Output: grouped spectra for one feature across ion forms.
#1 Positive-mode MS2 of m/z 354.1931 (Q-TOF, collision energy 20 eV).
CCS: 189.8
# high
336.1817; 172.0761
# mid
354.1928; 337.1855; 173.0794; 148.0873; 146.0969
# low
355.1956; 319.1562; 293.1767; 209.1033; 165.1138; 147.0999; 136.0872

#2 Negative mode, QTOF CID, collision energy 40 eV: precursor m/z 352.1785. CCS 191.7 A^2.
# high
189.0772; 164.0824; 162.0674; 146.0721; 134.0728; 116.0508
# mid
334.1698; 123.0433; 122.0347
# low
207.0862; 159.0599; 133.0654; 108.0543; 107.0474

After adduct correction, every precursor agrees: 353.1858 from 354.1931 as [M+H]+; 353.1858 from 352.1785 as [M-H]-.
formula	C19H23N5O2
fragments	from the [M+H]+ precursor, 336.1817 C19H22N5O+; 172.0761 C11H10NO+; 165.1138 C8H13N4+; 148.0873 C8H10N3+; 146.0969 C10H12N+
smiles	CCn1c(C(=O)NCC2CC(c3nnc[nH]3)CC2O)cc2ccccc21
